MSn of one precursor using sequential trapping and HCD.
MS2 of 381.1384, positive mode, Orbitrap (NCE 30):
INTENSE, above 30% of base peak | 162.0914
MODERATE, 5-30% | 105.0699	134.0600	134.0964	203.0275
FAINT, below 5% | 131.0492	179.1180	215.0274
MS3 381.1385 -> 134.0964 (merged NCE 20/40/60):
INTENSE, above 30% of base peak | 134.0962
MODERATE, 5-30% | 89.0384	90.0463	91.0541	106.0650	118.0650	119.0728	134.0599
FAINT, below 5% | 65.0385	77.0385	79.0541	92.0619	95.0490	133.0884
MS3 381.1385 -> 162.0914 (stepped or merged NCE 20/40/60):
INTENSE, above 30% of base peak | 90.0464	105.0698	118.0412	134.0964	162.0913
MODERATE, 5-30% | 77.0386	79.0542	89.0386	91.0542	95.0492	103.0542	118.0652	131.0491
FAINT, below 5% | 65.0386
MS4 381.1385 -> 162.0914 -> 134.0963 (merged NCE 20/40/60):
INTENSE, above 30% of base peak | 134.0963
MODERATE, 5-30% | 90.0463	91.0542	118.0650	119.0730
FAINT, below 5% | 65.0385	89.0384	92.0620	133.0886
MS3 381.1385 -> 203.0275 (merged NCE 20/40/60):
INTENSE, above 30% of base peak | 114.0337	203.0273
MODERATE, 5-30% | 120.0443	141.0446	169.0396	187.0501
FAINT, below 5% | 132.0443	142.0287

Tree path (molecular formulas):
C20H21N4O2S+ -(C11H9N3O2S)-> C9H12N+
C20H21N4O2S+ -(C10H9N3OS)-> C10H12NO+ -(CO)-> C9H12N+
C20H21N4O2S+ -(C10H14N2O)-> C10H7N2OS+
What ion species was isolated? [M+H]+. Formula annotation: C20H20N4O2S. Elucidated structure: C(=O)(NCc1ccc(C(=O)N(C)C)cc1)c1ncsc1Nc1ccccc1.
